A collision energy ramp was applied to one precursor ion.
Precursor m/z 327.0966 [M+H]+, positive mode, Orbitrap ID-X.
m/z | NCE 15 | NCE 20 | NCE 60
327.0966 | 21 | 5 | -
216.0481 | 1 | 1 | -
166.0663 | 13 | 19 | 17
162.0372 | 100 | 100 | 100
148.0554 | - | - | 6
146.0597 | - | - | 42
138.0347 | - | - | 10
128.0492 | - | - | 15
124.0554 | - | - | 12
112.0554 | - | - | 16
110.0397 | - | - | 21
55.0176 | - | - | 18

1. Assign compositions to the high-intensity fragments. 166.0663 C9H9FNO+, 162.0372 C9H8NS+, 146.0597 C9H8NO+, 128.0492 C9H6N+, 124.0554 C7H7FN+, 112.0554 C6H7FN+, 110.0397 C6H5FN+, 55.0176 C3H3O+
2. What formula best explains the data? C18H15FN2OS
3. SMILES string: O=C(CCSc1ccc2ccccc2n1)Nc1ccc(F)cc1
